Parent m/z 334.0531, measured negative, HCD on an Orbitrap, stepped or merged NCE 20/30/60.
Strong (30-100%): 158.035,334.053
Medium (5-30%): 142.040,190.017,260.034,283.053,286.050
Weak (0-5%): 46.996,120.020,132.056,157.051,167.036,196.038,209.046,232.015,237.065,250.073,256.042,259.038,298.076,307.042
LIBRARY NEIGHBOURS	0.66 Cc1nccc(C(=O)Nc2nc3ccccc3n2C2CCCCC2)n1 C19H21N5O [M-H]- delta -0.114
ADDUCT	[M-H]-
CANDIDATE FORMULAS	C14H14ClN5OS (-1.1 ppm), C11H17N3O5S2 (-1.7 ppm), C13H12F3NO6 (-3.9 ppm), C11H14FN3O6S (+4.9 ppm); 46 CHNOPSFCl formulas within 5 ppm
FORMULA	C14H14ClN5OS
FRAGMENTS	298.076 C14H12N5OS-; 286.050 C13H9ClN5O-; 283.053 C13H9N5OS-; 260.034 C11H7ClN5O-; 250.073 C13H8N5O-; 46.996 CH3S-
SMILES	CSCCNc1cnn(-c2nc3ccccc3[nH]2)c(=O)c1Cl
